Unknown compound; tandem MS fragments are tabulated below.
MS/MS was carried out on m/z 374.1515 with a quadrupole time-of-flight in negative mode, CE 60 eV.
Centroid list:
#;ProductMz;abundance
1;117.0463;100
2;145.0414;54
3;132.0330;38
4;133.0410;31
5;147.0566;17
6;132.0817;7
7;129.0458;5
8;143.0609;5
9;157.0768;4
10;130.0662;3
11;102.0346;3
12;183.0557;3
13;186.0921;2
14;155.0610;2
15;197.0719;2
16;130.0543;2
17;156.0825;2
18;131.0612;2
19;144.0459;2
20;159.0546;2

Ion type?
[M-H]-
Neutral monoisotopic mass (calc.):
375.1583
Parent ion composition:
C22H20N3O3-
Note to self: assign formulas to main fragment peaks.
147.0566 C8H7N2O-; 145.0414 C8H5N2O-; 133.0410 C7H5N2O-; 132.0330 C7H4N2O-; 117.0463 C7H5N2-
m/z 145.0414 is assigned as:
C8H5N2O-
Neutral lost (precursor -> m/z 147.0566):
C14H13NO2
Which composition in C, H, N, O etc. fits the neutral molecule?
C22H21N3O3
What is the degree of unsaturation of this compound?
14
Identify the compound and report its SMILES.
O=C1CN(C(=O)C2CC(=O)N(c3ccc4c(c3)CCC4)C2)c2ccccc2N1
